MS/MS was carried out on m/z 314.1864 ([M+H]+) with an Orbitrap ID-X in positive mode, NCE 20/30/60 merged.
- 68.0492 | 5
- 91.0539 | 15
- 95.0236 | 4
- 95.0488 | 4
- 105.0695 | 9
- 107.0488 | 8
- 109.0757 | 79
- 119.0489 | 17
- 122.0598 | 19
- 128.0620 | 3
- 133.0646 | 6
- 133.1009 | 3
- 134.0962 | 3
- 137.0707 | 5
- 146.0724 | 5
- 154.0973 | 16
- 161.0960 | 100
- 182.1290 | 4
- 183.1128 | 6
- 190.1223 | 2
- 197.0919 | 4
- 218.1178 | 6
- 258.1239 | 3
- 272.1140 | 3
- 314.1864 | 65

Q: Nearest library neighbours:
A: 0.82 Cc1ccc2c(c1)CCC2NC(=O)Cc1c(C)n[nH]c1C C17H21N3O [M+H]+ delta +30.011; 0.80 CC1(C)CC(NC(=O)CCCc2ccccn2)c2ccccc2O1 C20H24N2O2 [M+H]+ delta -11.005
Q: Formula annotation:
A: C18H23N3O2
Q: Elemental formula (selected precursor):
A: C18H24N3O2+
Q: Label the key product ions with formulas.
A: 161.0960 C11H13O+; 154.0973 C7H12N3O+; 122.0598 C7H8NO+; 119.0489 C8H7O+; 109.0757 C6H9N2+
Q: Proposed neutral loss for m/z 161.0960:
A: C7H11N3O
Q: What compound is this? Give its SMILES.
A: Cc1n[nH]c(C)c1CC(=O)NC1CC(C)(C)Oc2ccccc21
